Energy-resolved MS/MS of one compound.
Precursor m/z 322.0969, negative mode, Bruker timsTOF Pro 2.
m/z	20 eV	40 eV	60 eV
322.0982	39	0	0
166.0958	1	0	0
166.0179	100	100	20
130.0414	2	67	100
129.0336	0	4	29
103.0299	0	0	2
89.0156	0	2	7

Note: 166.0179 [C7H5ClN3-] is the top peak at low CE, replaced by 130.0414 [C7H4N3-] once the energy is high.
Q: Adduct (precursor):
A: [M-H]-
Q: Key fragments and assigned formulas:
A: 166.0179 C7H5ClN3-; 130.0414 C7H4N3-
Q: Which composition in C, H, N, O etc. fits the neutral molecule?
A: C15H18ClN3O3
Q: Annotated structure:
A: Cc1nc(NCC(C(=O)O)C2CCOCC2)c(Cl)cc1C#N
